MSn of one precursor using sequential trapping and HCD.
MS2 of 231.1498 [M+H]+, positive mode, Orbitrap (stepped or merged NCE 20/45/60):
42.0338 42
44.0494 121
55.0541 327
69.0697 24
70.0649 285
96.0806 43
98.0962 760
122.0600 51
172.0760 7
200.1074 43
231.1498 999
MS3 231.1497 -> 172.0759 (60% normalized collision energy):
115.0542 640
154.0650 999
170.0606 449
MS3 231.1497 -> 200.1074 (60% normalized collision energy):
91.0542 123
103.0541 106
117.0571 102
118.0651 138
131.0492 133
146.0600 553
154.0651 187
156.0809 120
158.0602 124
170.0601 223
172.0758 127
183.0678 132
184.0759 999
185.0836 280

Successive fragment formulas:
C14H19N2O+ -(C3H9N)-> C11H10NO+
C14H19N2O+ -(CH5N)-> C13H14NO+
- Candidate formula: C14H18N2O
- SMILES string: CN1CCC(c2c[nH]c3ccc(O)cc23)CC1
